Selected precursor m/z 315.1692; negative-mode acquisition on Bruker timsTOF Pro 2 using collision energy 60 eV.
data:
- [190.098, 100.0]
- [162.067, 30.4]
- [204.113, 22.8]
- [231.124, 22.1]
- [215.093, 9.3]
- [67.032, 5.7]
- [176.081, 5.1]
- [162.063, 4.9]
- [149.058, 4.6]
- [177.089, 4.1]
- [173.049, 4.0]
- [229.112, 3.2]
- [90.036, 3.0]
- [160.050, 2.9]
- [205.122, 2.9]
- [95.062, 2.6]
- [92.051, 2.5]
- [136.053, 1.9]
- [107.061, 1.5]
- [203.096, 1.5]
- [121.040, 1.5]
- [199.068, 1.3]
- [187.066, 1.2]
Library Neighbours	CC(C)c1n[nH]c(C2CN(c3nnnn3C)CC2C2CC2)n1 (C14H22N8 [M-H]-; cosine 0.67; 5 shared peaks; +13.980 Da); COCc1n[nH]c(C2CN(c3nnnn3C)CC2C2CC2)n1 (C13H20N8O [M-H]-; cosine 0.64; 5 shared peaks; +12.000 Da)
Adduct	[M-H]-
Candidate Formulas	C18H27ClF2 (-1.5 ppm), C14H20N8O (+1.5 ppm), C15H28ClF3O (-5.1 ppm); 24 CHNOPSFCl formulas within 10 ppm
Formula	C14H20N8O
Rdbe	9
Smiles	Cn1nnnc1N1CCC(c2cc(O)nc(N3CCCC3)n2)C1
